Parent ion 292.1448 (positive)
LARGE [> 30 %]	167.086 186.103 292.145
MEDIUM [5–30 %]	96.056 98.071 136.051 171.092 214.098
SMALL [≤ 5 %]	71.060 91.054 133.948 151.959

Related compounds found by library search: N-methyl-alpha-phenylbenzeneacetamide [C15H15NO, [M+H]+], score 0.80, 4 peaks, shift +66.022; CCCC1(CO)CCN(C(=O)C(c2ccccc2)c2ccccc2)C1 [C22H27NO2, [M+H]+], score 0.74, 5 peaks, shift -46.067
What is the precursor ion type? [M+H]+
Formula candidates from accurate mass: C10H19ClFN7 (+0.3 ppm), C18H17N3O (+1.2 ppm), C8H15F2N9O (+2.6 ppm), C7H20ClF2N7O (-3.7 ppm); 9 CHNOPSFCl formulas within 5 ppm
Formula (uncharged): C18H17N3O
Which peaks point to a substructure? 91.054 = benzyl/tropylium
Suggested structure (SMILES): c1ccccc1C(C(=O)Nc1cnn(C)c1)c1ccccc1
Instrument: Orbitrap ID-X
Energy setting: NCE 30
